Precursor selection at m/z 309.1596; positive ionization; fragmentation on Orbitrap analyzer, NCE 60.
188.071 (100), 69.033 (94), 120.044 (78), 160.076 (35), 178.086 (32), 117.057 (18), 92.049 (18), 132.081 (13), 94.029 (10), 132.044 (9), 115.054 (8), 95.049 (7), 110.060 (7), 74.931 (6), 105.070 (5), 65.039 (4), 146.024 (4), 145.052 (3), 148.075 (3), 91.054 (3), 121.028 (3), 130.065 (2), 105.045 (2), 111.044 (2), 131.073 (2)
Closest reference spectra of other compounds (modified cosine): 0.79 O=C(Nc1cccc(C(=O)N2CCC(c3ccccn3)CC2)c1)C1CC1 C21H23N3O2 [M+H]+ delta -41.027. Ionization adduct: [M+H]+. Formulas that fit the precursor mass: C11H21F5N2O2 (0.0 ppm), C19H20N2O2 (-0.5 ppm), C14H20F4N2O (+3.7 ppm), C12H17FN8O (+4.5 ppm); 14 CHNOPSFCl formulas within 5 ppm. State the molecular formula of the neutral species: C19H20N2O2. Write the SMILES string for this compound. CCN(C(=O)c1cccc(NC(=O)C2CC2)c1)c1ccccc1.
